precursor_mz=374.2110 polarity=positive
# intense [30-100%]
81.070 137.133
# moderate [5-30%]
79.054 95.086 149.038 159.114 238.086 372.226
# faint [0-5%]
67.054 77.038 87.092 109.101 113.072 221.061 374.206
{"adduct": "[M+H]+", "candidate_formulas": "C17H31N3O4S (+0.5 ppm), C15H33FNO6P (+2.1 ppm), C20H27F4NO (+2.3 ppm), C18H32NO5P (+5.1 ppm), C13H33ClN5O3P (+7.4 ppm); 51 CHNOPSFCl formulas within 10 ppm", "formula": "C17H31N3O4S", "fragments": "238.086 C7H16N3O4S+; 159.114 C7H15N2O2+; 149.038 C4H9N2O2S+; 137.133 C10H17+; 113.072 C5H9N2O+; 95.086 C7H11+; 81.070 C6H9+; 79.054 C6H7+", "smiles": "CCOC(=O)N1CCN(S(=O)(=O)NC2CC3CCC2(C)C3(C)C)CC1", "instrument": "Bruker timsTOF Pro 2", "collision_energy": "stepped 20/40/60 eV", "ccs": "192.8"}
